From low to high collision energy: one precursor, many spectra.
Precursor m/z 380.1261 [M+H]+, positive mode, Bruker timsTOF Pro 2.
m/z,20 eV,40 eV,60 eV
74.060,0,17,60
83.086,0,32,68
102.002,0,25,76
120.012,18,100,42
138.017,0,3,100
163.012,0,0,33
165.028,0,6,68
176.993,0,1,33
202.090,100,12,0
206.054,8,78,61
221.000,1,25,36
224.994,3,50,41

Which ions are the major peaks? 224.994 C6H4F3N2O2S+; 221.000 C7H4F3N2OS+; 176.993 C5H3F2N2OS+; 165.028 C5H4F3N2O+; 163.012 C5H2F3N2O+; 120.012 C3H6NO2S+; 83.086 C6H11+; 74.060 C3H8NO+. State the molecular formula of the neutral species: C15H20F3N3O3S. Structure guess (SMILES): CN(C(=O)CS(=O)Cc1nc(O)cc(C(F)(F)F)n1)C1CCCCC1. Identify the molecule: N-cyclohexyl-2-{[4-hydroxy-6-(trifluoromethyl)pyrimidin-2-yl]methanesulfinyl}-N-methylacetamide.
